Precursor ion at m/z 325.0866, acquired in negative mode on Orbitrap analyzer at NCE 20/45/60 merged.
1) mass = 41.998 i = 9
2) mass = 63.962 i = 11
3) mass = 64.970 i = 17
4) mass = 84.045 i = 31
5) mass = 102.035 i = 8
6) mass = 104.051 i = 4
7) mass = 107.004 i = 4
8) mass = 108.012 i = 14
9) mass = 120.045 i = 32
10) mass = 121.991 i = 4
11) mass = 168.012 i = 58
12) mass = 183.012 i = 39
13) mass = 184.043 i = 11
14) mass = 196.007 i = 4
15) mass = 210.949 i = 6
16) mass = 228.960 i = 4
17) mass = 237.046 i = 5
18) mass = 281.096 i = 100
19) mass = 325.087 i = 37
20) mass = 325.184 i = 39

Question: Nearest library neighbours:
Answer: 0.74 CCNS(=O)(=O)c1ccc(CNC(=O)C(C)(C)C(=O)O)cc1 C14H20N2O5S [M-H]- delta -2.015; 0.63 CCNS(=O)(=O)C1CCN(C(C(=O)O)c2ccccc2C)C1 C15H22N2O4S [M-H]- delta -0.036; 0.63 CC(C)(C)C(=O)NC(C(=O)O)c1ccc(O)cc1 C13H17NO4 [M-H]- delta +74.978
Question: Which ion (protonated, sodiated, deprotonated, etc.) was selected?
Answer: [M-H]-
Question: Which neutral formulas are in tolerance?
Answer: C14H18N2O5S (+0.7 ppm), C17H14F4O2 (+2.7 ppm), C9H13F3N6O4 (-3.6 ppm), C19H15FO4 (-4.8 ppm); 39 CHNOPSFCl formulas within 5 ppm
Question: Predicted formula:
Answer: C14H18N2O5S
Question: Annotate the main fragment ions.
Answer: 281.096 C13H17N2O3S-; 183.012 C8H7O3S-; 168.012 C7H6NO2S-; 84.045 C4H6NO-; 64.970 HO2S-
Question: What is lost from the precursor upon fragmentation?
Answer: CO2 (carbon dioxide) to 281.096
Question: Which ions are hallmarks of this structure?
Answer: 41.998 = cyanate
Question: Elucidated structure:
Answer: CCNS(=O)(=O)c1ccc(CNC(=O)C2(C(=O)O)CC2)cc1
Question: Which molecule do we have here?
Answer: 1-({[4-(ethylsulfamoyl)phenyl]methyl}carbamoyl)cyclopropane-1-carboxylic acid
